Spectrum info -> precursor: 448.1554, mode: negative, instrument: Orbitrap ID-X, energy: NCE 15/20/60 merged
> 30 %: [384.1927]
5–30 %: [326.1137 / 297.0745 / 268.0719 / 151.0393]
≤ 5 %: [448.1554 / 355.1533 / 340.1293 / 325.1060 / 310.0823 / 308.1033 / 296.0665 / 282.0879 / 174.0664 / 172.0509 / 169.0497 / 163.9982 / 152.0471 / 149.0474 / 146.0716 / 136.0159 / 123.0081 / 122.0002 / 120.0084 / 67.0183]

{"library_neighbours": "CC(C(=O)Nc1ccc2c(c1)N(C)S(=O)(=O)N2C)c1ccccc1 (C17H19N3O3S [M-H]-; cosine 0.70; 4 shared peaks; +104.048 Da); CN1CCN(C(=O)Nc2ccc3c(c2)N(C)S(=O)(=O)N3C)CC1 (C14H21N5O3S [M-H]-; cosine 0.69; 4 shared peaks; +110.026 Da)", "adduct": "[M-H]-", "neutral_mass": "449.1621", "formula": "C21H27N3O6S", "precursor_ion": "C21H26N3O6S-", "smiles": "CCOc1cc(C(=O)Nc2ccc3c(c2)N(C)S(=O)(=O)N3C)cc(OCC)c1OCC"}
